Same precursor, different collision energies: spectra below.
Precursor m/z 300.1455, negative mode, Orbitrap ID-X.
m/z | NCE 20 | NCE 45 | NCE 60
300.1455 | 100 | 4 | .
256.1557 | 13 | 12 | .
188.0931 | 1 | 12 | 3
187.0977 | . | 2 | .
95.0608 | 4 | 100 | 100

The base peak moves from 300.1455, C15H18N5O2-, at the lowest energy to 95.0608, C5H7N2-, at the highest.
{"adduct": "[M-H]-", "fragments": "256.1557 C14H18N5-, 188.0931 C9H10N5-, 95.0608 C5H7N2-", "formula": "C15H19N5O2", "smiles": "Cc1cc(C)n(-c2ccc(N3CCCC(C(=O)O)C3)nn2)n1"}
